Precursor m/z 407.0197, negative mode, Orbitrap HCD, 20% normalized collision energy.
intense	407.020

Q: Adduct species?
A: [M-H]-
Q: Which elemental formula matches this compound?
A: C17H16N2O4S3
Q: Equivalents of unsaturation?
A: 11
